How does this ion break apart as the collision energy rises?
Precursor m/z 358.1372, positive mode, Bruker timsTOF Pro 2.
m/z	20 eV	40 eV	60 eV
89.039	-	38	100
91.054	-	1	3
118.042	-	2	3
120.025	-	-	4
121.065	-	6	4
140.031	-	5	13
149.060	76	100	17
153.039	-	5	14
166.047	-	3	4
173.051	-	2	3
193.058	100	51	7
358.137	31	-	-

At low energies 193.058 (C10H7F2N2+) dominates the spectrum; 89.039 (C7H5+) does so at high energies.
Question: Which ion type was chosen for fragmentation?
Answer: [M+H]+
Question: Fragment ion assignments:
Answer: 193.058 C10H7F2N2+; 149.060 C9H9O2+; 89.039 C7H5+
Question: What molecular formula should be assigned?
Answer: C19H17F2N3O2
Question: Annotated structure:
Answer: COCc1ccc(C(=O)NCc2ccn(-c3c(F)cccc3F)n2)cc1
Question: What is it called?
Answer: N-{[1-(2,6-difluorophenyl)-1H-pyrazol-3-yl]methyl}-4-(methoxymethyl)benzamide
